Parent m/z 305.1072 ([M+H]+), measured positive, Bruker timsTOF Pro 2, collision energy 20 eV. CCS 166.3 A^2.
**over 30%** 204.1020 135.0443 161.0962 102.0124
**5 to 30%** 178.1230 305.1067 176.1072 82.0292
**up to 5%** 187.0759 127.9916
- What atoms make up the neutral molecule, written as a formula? C14H16N4O2S
- Identify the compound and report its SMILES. COc1cccc(C2CCCN2C(=O)Nc2nncs2)c1
